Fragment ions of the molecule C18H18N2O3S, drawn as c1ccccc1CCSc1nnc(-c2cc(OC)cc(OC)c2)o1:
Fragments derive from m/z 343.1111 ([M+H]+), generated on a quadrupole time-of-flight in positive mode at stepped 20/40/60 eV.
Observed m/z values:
77.039=11
79.055=10
103.055=12
105.070=100
239.049=2
343.112=14
Collision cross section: 181.4
